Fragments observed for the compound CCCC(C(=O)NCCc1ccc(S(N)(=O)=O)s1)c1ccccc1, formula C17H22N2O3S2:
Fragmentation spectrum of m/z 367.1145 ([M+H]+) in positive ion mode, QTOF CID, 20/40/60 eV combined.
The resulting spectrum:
strong (>30%): 91.0549 [C7H7+] 126.0380 [C6H8NS+]
medium (5-30%): 133.1021 [C10H13+] 367.1147 [C17H23N2O3S2+] 93.0580 [C6H7N+] 302.1218 99.0270 [C5H7S+]
weak (<5%): 286.1261 [C17H20NOS+] 162.1288 [C11H16N+] 110.0191 [C6H6S+] 97.0115 [C5H5S+] 125.0064 109.0116 [C6H5S+] 128.0340 288.1418 [C17H22NOS+]
CCS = 181.9
